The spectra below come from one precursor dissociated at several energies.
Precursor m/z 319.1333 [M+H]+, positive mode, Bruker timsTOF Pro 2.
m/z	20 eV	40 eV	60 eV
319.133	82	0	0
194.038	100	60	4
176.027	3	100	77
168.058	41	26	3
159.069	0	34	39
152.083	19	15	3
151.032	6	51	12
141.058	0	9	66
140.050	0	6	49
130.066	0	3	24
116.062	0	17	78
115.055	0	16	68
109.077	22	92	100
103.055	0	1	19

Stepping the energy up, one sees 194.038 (C10H9ClNO+) lose its lead to 109.077 (C6H9N2+).
Which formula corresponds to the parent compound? C16H19ClN4O. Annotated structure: N1(C(=O)NCCc2ccnn2C)CCc2cc(Cl)ccc2C1.
